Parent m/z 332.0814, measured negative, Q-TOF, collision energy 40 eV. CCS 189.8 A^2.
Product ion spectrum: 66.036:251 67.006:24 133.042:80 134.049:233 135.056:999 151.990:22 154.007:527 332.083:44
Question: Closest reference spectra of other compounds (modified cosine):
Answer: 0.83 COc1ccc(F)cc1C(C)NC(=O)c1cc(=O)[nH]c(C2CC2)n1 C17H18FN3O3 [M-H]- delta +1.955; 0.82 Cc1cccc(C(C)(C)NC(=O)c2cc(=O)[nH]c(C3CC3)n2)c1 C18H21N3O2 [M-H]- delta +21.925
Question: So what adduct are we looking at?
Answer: [M-H]-
Question: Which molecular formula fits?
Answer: C16H16ClN3O3
Question: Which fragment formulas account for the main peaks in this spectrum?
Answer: 154.007 C7H5ClNO-, 135.056 C7H7N2O-, 133.042 C7H5N2O-
Question: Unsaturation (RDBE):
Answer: 10
Question: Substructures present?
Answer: amide; methoxy; benzene ring; pyrimidine; aryl chloride
Question: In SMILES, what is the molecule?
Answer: COc1ccc(CNC(=O)c2cc(=O)[nH]c(C3CC3)n2)cc1Cl
